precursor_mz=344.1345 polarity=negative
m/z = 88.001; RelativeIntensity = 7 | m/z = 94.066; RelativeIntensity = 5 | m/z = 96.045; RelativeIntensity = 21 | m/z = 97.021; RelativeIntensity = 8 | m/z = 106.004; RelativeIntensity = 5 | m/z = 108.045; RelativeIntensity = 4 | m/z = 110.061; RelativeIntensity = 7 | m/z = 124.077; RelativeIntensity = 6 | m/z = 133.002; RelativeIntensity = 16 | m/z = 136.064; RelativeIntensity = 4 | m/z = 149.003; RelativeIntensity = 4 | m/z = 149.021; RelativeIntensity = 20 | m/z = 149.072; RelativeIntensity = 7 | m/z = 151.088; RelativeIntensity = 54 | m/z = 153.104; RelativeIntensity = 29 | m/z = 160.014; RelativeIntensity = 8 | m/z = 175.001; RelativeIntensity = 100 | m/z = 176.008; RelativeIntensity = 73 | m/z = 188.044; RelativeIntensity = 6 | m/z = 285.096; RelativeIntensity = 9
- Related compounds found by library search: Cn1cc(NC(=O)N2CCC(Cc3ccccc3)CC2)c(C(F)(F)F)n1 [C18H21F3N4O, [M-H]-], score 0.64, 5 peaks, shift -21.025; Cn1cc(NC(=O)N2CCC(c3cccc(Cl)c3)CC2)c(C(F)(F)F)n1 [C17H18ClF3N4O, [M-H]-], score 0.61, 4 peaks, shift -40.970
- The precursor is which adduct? [M-H]-
- Based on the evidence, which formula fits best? C14H18F3N5O2
- Formula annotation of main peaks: 176.008 C5HF3N3O-; 153.104 C8H13N2O-; 151.088 C8H11N2O-
- Tentative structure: CN1CC2C(CCCN2C(=O)Nc2cnn(C)c2C(F)(F)F)C1=O
- Instrument: Bruker timsTOF Pro 2
- Which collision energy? 60 eV
- CCS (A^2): 176.3
